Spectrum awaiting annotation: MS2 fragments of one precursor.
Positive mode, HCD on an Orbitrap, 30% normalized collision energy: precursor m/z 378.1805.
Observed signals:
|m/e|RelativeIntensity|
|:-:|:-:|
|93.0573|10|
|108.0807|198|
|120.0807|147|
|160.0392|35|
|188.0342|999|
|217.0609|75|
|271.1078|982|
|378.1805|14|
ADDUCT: [M+H]+
NEUTRAL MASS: 377.1739
PRECURSOR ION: C22H24N3O3+
FRAGMENTS: 271.1078 C15H15N2O3+, 217.0609 C11H9N2O3+, 188.0342 C10H6NO3+, 120.0807 C8H10N+, 108.0807 C7H10N+
FORMULA: C22H23N3O3
RDBE: 13
GROUPS: amide; imide; aniline nitrogen; benzene ring; piperidine
SMILES: CN1C(=O)c2ccc(C(=O)N3CCC(N(C)c4ccccc4)CC3)cc2C1=O
